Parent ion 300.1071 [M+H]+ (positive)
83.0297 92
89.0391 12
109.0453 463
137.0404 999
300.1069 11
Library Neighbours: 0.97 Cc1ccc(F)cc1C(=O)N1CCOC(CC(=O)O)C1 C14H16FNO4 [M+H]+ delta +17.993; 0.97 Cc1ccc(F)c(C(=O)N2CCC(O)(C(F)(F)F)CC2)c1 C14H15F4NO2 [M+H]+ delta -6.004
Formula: C14H18FNO3S
Rdbe: 6
Groups: amide; sulfone; benzene ring; aryl fluoride
Smiles: Cc1cc(F)ccc1C(=O)N1CCC(C)S(=O)(=O)CC1
Instrument: Bruker timsTOF Pro 2
Collision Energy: stepped 20/40/60 eV
Ccs: 163.9
